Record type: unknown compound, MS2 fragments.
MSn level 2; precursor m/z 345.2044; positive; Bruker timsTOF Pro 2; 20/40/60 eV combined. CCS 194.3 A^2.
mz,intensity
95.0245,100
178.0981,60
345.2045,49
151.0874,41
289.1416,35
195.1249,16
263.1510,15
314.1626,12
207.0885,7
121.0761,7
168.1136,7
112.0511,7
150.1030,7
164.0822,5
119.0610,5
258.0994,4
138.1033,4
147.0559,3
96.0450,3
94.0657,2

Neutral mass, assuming [M+H]+: 345.2044 - 1.0073 = 344.1971 Da.
My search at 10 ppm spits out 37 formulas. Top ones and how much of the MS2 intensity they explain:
C14H25FN6O3 -0.3 ppm, 81%
C17H24N6O2 +3.0 ppm, 100%
C12H25ClN10 +5.5 ppm, 95%
Final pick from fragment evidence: C17H24N6O2, at +3.0 ppm, RDBE 9.
So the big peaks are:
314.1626 C16H20N5O2+, loss of methylamine (CH5N)
289.1416 C13H17N6O2+, loss of butene (C4H8)
263.1510 C13H19N4O2+, loss of C4H6N2
207.0885 C9H11N4O2+, loss of C8H14N2
195.1249 C9H15N4O+, loss of C8H10N2O
178.0981 C9H12N3O+, loss of C8H13N3O
151.0874 C8H11N2O+, loss of C9H14N4O
121.0761 C7H9N2+, loss of C10H16N4O2
95.0245 C4H3N2O+, loss of C13H22N4O
This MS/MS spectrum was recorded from CN1C(=O)CC(NC(=O)c2cnn(C(C)(C)C)c2)C1c1ccnn1C, which has the formula C17H24N6O2.
